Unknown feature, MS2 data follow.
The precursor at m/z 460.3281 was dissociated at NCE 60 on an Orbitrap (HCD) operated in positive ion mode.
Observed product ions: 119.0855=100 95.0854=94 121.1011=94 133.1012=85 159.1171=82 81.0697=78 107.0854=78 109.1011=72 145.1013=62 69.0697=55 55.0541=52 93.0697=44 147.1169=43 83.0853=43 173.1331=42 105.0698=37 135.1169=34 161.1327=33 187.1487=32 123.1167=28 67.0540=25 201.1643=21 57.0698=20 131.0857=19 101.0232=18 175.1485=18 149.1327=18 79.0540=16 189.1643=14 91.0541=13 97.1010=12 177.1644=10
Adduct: [M+NH4]+
Precursor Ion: C24H46NO7+
Fragments: 121.1011 C9H13+, 119.0855 C9H11+, 95.0854 C7H11+
Formula: C24H42O7
Rdbe: 4
Class: Diterpenoids
Smiles: CC(CCOC(=O)CCC(=O)O)CCC1(C)C(C)CCC2(C)C1CC(O)C(O)C2(C)O
